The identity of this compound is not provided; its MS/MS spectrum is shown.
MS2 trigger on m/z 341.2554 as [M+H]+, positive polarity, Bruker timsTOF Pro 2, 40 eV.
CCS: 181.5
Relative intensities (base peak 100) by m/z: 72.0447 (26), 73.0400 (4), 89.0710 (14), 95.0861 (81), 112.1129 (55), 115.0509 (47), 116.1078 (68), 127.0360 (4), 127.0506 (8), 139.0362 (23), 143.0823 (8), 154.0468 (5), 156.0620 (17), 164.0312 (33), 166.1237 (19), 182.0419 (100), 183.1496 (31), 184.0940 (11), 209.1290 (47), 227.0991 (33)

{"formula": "C17H32N4O3", "smiles": "CC1(C)CN(C2(CNC(=O)CCNC(N)=O)CCCCC2)CCO1", "name": "3-(carbamoylamino)-N-{[1-(2,2-dimethylmorpholin-4-yl)cyclohexyl]methyl}propanamide"}
